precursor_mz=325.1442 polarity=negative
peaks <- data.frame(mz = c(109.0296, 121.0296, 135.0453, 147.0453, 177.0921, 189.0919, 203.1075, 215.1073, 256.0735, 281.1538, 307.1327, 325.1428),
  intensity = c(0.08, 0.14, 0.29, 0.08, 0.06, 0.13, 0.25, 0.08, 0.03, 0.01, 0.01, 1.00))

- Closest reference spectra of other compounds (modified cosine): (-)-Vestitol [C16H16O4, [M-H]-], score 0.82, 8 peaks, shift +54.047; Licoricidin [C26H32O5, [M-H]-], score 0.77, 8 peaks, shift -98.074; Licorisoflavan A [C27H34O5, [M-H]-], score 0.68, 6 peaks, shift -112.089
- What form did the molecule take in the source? [M-H]-
- Neutral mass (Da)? 326.1518
- Elemental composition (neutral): C20H22O4
- Top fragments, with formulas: 215.1073 C14H15O2-; 203.1075 C13H15O2-; 189.0919 C12H13O2-; 177.0921 C11H13O2-; 147.0453 C9H7O2-; 135.0453 C8H7O2-; 121.0296 C7H5O2-; 109.0296 C6H5O2-
- Does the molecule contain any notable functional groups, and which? phenol; benzene ring; prenyl
- State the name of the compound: Preglabridin
- Canonical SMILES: CC(C)=CCc1c(O)ccc2c1OCC(c1ccc(O)cc1O)C2
- Instrument: Orbitrap ID-X
- Energy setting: 20% (normalized)
